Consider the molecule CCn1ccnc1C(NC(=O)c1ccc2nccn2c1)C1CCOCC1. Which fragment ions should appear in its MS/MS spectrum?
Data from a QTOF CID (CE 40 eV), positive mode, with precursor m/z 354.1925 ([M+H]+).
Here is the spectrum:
m/z,Abund
163.1235,100
193.1342,42
175.1235,25
145.0401,15
110.0843,7
165.1394,6
109.0768,6
161.1079,6
135.0924,5
147.0923,4
258.1245,3
173.1080,3
162.1154,3
117.0458,2
97.0767,2
CCS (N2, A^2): 191.9
